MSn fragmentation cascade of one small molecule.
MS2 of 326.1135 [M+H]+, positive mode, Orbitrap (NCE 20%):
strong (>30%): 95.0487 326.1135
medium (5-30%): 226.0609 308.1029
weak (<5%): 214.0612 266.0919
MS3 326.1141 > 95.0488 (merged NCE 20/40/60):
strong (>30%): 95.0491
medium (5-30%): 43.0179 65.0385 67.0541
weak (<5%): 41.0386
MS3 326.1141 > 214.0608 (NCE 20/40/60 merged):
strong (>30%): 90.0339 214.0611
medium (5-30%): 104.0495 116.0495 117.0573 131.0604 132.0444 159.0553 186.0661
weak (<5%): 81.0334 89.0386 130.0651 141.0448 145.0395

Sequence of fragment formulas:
C17H16N3O4+ -(C11H9N3O3)-> C6H7O+
C17H16N3O4+ -(C6H8O2)-> C11H8N3O2+
1. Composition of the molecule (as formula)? C17H15N3O4
2. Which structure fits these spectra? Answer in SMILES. Cc1ccc(CC(=O)Nc2cccc(-n3ccc(C(=O)O)n3)c2)o1
